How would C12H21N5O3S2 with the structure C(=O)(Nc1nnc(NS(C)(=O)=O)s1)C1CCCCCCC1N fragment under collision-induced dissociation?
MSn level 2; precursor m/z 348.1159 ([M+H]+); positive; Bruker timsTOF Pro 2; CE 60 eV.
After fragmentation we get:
- +++ (30-100%): 73.994,116.015
- ++ (5-30%): 67.055 [C5H7+],91.055 [C7H7+],98.989,141.995,143.002 [C3H3N4OS+],195.001 [C3H7N4O2S2+]
- + (0-5%): 77.039 [C6H5+],79.054 [C6H7+],81.070 [C6H9+],93.070 [C7H9+],95.085 [C7H11+],129.023 [C3H5N4S+]
Ion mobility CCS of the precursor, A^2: 186.8
